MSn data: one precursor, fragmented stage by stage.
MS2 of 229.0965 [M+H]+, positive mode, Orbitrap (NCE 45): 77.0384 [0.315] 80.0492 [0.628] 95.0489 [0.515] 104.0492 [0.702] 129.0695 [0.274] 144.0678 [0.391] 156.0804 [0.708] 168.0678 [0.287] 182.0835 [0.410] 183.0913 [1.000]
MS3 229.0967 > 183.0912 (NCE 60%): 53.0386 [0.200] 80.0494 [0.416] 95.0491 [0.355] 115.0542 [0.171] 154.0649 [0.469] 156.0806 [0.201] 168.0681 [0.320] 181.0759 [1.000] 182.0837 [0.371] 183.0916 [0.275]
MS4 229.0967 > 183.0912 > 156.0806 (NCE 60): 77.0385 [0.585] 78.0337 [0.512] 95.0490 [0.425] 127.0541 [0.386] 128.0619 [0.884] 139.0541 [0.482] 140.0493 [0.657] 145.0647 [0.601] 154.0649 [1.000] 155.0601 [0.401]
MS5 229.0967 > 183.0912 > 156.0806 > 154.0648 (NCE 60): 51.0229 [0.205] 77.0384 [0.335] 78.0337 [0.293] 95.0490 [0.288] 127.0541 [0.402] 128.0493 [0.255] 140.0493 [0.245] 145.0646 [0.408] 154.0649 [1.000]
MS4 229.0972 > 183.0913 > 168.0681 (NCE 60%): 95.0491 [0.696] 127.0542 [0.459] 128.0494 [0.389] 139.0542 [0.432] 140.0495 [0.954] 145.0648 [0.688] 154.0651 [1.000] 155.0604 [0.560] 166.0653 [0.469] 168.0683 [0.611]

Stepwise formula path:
C13H13N2O2+ -(CH2O2)-> C12H11N2+ -(CHN)-> C11H10N+ -(H2)-> C11H8N+
C13H13N2O2+ -(CH2O2)-> C12H11N2+ -(CH3)-> C11H8N2+
1. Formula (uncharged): C13H12N2O2
2. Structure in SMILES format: O=C(O)C1CC1c1cnn(-c2ccccc2)c1
